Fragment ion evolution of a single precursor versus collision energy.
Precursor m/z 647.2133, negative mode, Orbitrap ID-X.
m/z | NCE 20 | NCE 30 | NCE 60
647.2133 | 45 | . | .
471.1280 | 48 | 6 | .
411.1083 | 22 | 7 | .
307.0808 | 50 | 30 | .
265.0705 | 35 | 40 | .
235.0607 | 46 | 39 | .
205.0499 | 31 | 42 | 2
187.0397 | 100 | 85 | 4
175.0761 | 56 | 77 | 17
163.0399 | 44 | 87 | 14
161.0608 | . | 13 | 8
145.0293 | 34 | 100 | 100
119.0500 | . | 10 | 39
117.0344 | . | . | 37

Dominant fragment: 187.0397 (C11H7O3-) at low energy, 145.0293 (C9H5O2-) at high energy.
Question: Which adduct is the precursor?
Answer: [M-H]-
Question: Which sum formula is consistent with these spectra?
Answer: C35H36O12
Question: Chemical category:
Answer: Phenylpropanoids and polyketides > Cinnamic acids and derivatives > Hydroxycinnamic acids and derivatives
Question: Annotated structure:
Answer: CC1CC(OC2OC(COC(=O)C=Cc3ccc(O)cc3)C(OC(=O)C=Cc3ccc(O)cc3)C(O)C2O)Cc2cc(O)cc(O)c21
Question: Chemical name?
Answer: feroxin B
